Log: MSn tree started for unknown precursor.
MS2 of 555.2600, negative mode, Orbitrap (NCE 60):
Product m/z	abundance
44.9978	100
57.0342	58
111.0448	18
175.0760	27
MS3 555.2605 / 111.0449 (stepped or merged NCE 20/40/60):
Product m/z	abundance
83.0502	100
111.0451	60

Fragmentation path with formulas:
C31H39O9-, minus C25H32O7 gives C6H7O2-
Identify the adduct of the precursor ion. [M+HCOO]-
State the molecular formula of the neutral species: C30H38O7
What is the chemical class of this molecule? Lipids and lipid-like molecules / Prenol lipids
Biosynthetic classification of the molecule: Terpenoids; Sesquiterpenoids; Pseudoguaiane sesquiterpenoids
Suggested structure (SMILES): C=C1C(=O)OC2CC(C)C3(O)C=C(C(C)=O)C4(CC3CC12)C(=O)OC1CC(C)C(CCC(C)=O)=CCC14
